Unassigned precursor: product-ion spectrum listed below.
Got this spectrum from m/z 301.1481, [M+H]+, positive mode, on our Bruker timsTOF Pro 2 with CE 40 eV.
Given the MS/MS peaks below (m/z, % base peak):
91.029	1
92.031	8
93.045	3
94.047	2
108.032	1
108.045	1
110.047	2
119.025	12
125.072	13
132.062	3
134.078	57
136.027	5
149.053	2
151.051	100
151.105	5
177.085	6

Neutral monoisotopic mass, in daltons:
300.1398
Base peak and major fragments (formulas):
177.085 C7H11F2N2O+, 151.051 C7H7N2O2+, 134.078 C6H10F2N+, 119.025 C6H3N2O+, 92.031 C3H4F2N+
State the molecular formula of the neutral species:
C13H18F2N4O2
From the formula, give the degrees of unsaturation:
6
Identify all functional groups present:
methoxy, tertiary amine, urea, pyridine, pyrrolidine
What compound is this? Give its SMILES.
COc1cc(NC(=O)NC2CCN(CC(F)F)C2)ccn1
